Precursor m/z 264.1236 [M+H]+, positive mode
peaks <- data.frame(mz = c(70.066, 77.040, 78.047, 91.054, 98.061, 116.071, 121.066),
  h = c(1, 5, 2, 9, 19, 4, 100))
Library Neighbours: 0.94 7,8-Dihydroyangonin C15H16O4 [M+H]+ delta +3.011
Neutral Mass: 263.1158
Candidate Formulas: C14H17NO4 (+2.1 ppm), C11H18FNO5 (-2.2 ppm), C12H22FNS2 (-5.5 ppm); 15 CHNOPSFCl formulas within 10 ppm
Formula: C14H17NO4
Rdbe: 7
Smiles: COc1ccc(CC(=O)N2CCC(C(=O)O)C2)cc1
Instrument: Bruker timsTOF Pro 2
Collision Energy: 40 eV
Ccs: 160.4
